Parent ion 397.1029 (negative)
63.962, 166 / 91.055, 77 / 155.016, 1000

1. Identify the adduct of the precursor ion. [M-H]-
2. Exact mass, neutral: 398.1100
3. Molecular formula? C21H19FN2O3S
4. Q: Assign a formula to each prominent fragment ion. 91.055 C7H7-; 63.962 O2S-
5. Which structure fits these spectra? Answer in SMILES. Cc1ccc(S(=O)(=O)NN=Cc2ccc(OCc3ccccc3F)cc2)cc1
6. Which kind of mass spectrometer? Orbitrap ID-X
7. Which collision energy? NCE 15/20/60 merged
